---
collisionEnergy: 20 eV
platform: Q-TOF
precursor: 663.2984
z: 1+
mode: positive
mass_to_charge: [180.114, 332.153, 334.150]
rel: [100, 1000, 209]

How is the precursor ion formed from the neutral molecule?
[2M+H]+
Which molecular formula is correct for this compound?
C18H22ClN3O
Best-matching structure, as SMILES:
CC(C)(NC(=O)Cc1n[nH]c2c1CCCC2)c1cccc(Cl)c1
Chemical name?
N-[2-(3-chlorophenyl)propan-2-yl]-2-(4,5,6,7-tetrahydro-1H-indazol-3-yl)acetamide
